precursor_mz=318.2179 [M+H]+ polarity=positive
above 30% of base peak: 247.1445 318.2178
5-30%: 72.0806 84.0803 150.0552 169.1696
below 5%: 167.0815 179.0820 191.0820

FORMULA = C18H27N3O2
SMILES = O=C(Cc1ccnc(OC)c1)N1CCC(C)(N2CCCC2)CC1
INSTRUMENT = Bruker timsTOF Pro 2
COLLISION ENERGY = 20 eV
CCS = 168.5
